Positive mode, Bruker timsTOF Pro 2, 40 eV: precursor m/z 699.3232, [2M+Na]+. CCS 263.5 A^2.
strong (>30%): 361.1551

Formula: C17H26N2O3S
